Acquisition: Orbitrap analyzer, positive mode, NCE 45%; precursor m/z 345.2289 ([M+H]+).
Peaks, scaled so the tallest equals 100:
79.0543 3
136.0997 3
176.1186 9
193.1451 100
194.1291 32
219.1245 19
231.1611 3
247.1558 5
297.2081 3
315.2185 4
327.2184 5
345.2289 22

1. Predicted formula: C19H28N4O2
2. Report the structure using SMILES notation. C1(C2CCOCC2)CC1C(=O)Nc1cc(N2CCN(C)CC2)ccn1
